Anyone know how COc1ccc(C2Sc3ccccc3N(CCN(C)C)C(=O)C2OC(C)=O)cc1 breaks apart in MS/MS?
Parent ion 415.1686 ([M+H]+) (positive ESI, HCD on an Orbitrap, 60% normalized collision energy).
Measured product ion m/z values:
Strong, over 30%: 150.037 [C8H8NS+], 178.032 [C9H8NOS+]. Medium, 5 to 30%: 72.080 [C4H10N+], 109.010 [C6H5S+], 137.059. Weak, up to 5%: 58.065 [C3H8N+], 121.064 [C8H9O+], 191.040 [C10H9NOS+].
